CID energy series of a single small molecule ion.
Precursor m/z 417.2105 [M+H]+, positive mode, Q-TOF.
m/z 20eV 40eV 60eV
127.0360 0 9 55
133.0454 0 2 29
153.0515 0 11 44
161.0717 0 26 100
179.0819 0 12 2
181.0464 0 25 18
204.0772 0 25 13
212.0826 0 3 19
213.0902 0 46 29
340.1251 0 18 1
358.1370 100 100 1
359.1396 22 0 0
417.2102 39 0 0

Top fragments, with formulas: 358.1370 C19H18F2N3O2+, 340.1251 C19H16F2N3O+, 204.0772 C10H10N3O2+, 181.0464 C10H7F2O+, 153.0515 C9H7F2+, 127.0360 C7H5F2+. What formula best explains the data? C22H26F2N4O2. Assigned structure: CC(C)NC(=O)c1cnn2c1CC(CNC(=O)C1CC1c1c(F)cccc1F)CC2.
